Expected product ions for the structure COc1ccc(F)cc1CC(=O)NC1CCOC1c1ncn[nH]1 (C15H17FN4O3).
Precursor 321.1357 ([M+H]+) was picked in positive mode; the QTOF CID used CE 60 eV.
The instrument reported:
pk 82.0401 5,
pk 83.0295 20,
pk 84.0559 6,
pk 96.0195 4,
pk 96.0556 4,
pk 108.0562 4,
pk 109.0451 100,
pk 110.0716 17,
pk 111.0615 5,
pk 120.0562 7,
pk 125.0830 7,
pk 137.0827 17,
pk 139.0562 8,
pk 155.0930 2
